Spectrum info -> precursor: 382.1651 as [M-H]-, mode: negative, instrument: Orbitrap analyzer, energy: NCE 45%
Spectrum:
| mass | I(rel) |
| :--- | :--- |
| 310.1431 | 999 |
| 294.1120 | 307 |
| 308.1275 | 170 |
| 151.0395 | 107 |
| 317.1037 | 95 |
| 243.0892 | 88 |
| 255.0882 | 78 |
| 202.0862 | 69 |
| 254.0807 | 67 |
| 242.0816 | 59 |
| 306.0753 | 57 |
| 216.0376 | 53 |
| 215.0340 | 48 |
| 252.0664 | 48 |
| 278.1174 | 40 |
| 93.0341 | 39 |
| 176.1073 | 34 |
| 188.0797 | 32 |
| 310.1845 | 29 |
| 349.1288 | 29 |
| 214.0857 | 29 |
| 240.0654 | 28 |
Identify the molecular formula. C22H25NO5. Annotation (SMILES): COc1ccc(C2(O)c3c(ccc(CC=C(C)C)c3O)NC(=O)C2OC)cc1. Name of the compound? peniprequinolone.
